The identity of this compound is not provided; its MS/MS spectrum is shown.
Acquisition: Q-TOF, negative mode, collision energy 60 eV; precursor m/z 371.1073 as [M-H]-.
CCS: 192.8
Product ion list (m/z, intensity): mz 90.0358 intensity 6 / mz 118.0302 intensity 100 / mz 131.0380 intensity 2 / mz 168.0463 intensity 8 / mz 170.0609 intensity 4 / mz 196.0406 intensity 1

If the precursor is [M-H]-, then M = 371.1073 + 1.0073 = 372.1146 Da.
Mass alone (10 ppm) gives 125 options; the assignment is C19H20N2O4S, error +0.5 ppm, RDBE 11.
Which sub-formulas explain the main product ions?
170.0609 C11H8NO-, loss of C8H11NO3S
168.0463 C11H6NO-, loss of C8H13NO3S
118.0302 C7H4NO-, loss of C12H15NO3S
90.0358 C6H4N-, loss of C13H15NO4S
Bond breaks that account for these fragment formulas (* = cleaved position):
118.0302 *Oc1ccccc1C#N
Candidate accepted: CS(=O)C1(CNC(=O)c2ccc(COc3ccccc3C#N)o2)CCC1, C19H20N2O4S.
